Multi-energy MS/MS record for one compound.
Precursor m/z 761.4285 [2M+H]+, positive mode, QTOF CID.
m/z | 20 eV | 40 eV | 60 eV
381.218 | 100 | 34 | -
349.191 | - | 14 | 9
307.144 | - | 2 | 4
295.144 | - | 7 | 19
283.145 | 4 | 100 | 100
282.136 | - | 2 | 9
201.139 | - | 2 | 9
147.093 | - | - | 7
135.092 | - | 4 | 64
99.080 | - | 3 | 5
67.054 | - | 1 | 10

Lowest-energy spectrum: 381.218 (C23H29N2O3+) on top. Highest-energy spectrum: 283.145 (C17H19N2O2+) on top.
1. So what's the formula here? C23H28N2O3
2. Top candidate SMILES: COCC(Nc1ccc2c(c1)N(C(=O)Cc1cccc(OC)c1)CC2)C1CC1
